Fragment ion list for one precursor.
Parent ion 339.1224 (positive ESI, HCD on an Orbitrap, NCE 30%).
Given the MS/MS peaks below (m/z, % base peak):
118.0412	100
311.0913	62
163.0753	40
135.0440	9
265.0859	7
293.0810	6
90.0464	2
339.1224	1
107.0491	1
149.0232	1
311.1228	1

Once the [M+H]+ adduct is accounted for, M = 339.1224 - 1.0073 = 338.1151 Da.
With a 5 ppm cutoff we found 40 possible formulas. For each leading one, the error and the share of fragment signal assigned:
C18H20F2O2S -0.2 ppm, 100%
C10H16F2N6O5 +0.3 ppm, 99%
C20H18O5 -0.9 ppm, 100%
C11H20FN4O5P -1.2 ppm, 99%
C13H18N6O3S -2.9 ppm, 100%
Candidate C20H18O5 preferred (-0.9 ppm, RDBE 12); candidates such as C18H20F2O2S achieve the same coverage only with more heteroatom kinds.
Key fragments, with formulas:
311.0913 C18H15O5+, loss of ethylene (C2H4)
265.0859 C17H13O3+, loss of C3H6O2
163.0753 C10H11O2+, loss of C10H8O3
135.0440 C8H7O2+, loss of C12H12O3
118.0412 C8H6O+, loss of C12H13O4
Q: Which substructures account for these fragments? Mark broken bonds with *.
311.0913 *OC(=O)c1ccc(COc2ccc3c(C)cc(=O)oc3c2)cc1
265.0859 *c1ccc(COc2ccc3c(C)cc(=O)oc3c2)cc1
163.0753 *Cc1ccc(C(=O)OCC)cc1
118.0412 *Cc1ccc(C(*)=O)cc1
Hit: ethyl 4-{[(4-methyl-2-oxo-2H-chromen-7-yl)oxy]methyl}benzoate, C20H18O5, c1(C(=O)OCC)ccc(COc2ccc3c(C)cc(=O)oc3c2)cc1
Similar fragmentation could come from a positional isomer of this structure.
